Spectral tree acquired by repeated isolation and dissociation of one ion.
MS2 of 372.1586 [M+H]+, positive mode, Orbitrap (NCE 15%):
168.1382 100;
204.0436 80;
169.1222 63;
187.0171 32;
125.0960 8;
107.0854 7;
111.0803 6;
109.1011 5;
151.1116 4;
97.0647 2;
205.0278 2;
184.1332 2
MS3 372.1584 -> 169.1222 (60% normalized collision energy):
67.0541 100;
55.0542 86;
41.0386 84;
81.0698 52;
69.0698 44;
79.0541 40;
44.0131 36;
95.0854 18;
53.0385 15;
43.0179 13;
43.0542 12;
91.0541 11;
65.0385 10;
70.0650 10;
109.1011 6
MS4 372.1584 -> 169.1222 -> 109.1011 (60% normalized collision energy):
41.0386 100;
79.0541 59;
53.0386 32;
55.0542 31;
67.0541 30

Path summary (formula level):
C16H26N3O5S+ -(C6H9N3O3S)-> C10H17O2+ -(C2H4O2)-> C8H13+
{"formula": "C16H25N3O5S", "smiles": "CC(C)C1CC(CC(=O)NS(=O)(=O)c2cnn3c2OCCC3)CCO1"}
